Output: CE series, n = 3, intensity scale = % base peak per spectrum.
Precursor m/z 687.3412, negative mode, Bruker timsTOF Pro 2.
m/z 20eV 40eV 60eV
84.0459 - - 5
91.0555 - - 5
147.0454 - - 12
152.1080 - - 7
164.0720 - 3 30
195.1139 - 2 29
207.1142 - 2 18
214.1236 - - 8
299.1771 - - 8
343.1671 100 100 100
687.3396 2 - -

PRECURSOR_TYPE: [2M-H]-. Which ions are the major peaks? 343.1671 C19H23N2O4-; 207.1142 C11H15N2O2-; 195.1139 C10H15N2O2-; 164.0720 C9H10NO2-; 147.0454 C9H7O2-. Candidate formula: C19H24N2O4. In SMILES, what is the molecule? O=C(NC(Cc1ccccc1)C(=O)O)C1CCN(C(=O)C2CC2)CC1.
